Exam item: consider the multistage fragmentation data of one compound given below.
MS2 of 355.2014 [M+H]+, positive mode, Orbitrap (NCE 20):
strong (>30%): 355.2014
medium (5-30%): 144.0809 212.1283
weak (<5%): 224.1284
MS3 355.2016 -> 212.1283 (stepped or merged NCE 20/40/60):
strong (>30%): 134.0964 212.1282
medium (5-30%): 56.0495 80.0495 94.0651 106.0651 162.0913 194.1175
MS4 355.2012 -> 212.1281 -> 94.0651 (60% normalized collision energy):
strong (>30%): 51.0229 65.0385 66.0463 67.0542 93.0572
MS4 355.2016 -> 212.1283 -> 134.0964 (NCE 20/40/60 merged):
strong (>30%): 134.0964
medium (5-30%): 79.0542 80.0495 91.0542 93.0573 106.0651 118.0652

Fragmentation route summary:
C21H27N2O3+ -(C10H9N)-> C11H18NO3+ -(C5H10O3)-> C6H8N+
C21H27N2O3+ -(C10H9N)-> C11H18NO3+ -(C2H6O3)-> C9H12N+
formula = C21H26N2O3
smiles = c1ccc2[nH]c3c(c2c1)CCN1CC2CCC(O)C(C(=O)OC)C2CC31
main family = Apocynaceae
